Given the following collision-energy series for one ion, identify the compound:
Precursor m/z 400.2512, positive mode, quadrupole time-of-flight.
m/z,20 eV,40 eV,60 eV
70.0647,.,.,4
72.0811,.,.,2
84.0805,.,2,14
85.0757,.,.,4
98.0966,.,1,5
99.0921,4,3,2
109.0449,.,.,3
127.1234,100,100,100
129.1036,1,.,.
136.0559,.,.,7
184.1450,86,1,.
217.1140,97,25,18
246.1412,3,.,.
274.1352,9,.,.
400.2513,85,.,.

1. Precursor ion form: [M+H]+
2. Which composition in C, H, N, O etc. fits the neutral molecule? C22H30FN5O
3. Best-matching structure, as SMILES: CC1(C)CN(C(=O)C(C)(C)N2CCNCC2)C1c1nccn1-c1ccc(F)cc1
